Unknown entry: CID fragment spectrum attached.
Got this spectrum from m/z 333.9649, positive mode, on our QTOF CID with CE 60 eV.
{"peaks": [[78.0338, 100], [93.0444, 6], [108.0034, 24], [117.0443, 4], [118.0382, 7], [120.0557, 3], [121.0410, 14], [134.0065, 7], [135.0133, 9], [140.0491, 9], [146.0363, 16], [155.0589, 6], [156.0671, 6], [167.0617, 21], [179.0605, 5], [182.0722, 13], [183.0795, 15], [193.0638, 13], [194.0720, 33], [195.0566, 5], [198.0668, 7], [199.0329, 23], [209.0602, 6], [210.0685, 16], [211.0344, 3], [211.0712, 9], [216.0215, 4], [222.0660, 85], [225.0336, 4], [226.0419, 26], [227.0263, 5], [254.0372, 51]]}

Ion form [M+H]+; neutral M computed as 333.9649 - 1.0073 = 332.9576.
Allowing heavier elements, C13H8BrN3OS fits at +1.4 ppm (RDBE 11).
The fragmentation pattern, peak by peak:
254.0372 C13H8N3OS+, loss of hydrogen bromide (BrH)
226.0419 C12H8N3S+, loss of CHBrO
146.0363 C7H4N3O+, loss of C6H5BrS
120.0557 C6H6N3+, loss of C7H3BrOS
108.0034 C6H4S+, loss of C7H5BrN3O
The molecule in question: 2-[2-(4-bromothiophen-2-yl)ethenyl]-3H,4H-pyrido[3,4-d]pyrimidin-4-one (C13H8BrN3OS), SMILES O=c1[nH]c(C=Cc2cc(Br)cs2)nc2cnccc12.
